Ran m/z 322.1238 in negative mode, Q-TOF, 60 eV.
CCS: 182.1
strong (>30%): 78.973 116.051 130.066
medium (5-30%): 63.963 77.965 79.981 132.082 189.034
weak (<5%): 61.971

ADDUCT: [M-H]-
NEUTRAL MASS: 323.1304
FORMULA: C15H21N3O3S
FRAGMENTS: 132.082 C9H10N-; 130.066 C9H8N-; 116.051 C8H6N-; 78.973 HNO2S-; 77.965 NO2S-
RDBE: 7
SMILES: CC1Cc2ccccc2N1C(=O)C1CCN(S(N)(=O)=O)CC1
